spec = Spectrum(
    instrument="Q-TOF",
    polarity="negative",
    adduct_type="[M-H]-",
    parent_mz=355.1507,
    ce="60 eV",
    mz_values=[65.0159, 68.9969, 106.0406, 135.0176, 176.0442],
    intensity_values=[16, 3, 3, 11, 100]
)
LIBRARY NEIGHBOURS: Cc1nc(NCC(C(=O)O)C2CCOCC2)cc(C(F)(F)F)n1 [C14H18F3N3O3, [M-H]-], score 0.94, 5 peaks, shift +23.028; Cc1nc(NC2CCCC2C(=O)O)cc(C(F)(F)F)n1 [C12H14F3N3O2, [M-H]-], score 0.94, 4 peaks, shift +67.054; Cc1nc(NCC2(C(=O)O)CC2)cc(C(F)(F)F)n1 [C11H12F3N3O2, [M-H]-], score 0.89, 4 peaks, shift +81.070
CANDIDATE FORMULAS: C12H29ClN6S2 (-1.1 ppm), C10H25N6O6P (+1.8 ppm), C15H19F3N6O (+2.1 ppm), C16H28Cl2F2N2 (-5.0 ppm), C16H25ClN4O3 (-9.9 ppm); 69 CHNOPSFCl formulas within 10 ppm
FORMULA: C15H19F3N6O
FRAGMENTS: 176.0442 C6H5F3N3-
GROUPS: alcohol, pyrimidine, trifluoromethyl
SMILES: Cc1nc(NCC2CC(c3nncn3C)CC2O)cc(C(F)(F)F)n1
